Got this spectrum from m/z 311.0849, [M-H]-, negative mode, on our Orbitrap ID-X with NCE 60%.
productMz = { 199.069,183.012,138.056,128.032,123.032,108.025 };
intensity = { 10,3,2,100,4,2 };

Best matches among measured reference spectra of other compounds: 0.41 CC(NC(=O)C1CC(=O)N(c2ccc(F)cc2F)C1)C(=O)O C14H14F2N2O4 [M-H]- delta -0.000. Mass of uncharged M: 312.0922. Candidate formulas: C14H14F2N2O4 (0.0 ppm), C12H17ClN6S (-0.7 ppm), C6H16ClF3N6O3 (-0.9 ppm); 29 CHNOPSFCl formulas within 5 ppm. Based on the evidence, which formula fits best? C14H14F2N2O4. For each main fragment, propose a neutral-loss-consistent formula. 199.069 C9H9F2N2O-; 128.032 C6H4F2N-; 123.032 C6H5NO2-. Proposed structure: c1c(F)cc(F)cc1NC(=O)CN(C)C(=O)C1CC1C(=O)O.
